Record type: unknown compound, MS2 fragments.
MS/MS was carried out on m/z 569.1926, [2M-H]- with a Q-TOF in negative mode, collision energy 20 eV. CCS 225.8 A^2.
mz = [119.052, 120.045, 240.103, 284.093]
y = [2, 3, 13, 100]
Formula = C16H15NO4
Rdbe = 10
Groups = carboxylic acid, amide, methoxy, benzene ring
Smiles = COc1ccc(CNC(=O)c2ccccc2)cc1C(=O)O
